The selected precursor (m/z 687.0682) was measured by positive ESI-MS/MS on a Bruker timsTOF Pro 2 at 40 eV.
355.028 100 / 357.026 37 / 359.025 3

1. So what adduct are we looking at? [2M+Na]+
2. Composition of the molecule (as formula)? C16H13ClN2O2S
3. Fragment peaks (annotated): 355.028 C16H13ClN2NaO2S+
